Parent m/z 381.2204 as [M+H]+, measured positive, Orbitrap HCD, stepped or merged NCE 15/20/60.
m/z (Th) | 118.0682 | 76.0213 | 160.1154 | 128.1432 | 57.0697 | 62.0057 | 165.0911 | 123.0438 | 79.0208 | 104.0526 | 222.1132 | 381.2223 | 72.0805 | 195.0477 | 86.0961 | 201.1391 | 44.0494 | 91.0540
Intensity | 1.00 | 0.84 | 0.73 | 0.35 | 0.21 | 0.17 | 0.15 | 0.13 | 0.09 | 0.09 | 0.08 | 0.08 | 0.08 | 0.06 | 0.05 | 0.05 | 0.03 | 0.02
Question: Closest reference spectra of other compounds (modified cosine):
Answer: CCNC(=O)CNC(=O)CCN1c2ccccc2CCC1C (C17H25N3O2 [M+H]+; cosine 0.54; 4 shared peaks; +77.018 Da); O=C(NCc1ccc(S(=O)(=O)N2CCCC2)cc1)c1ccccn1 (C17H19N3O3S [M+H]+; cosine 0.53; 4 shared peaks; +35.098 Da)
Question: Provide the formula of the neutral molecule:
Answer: C20H32N2O3S
Question: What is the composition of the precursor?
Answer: C20H33N2O3S+
Question: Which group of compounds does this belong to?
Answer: Coumarans
Question: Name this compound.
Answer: Carbosulfan
Question: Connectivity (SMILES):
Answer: CCCCN(CCCC)SN(C)C(=O)Oc1cccc2c1OC(C)(C)C2
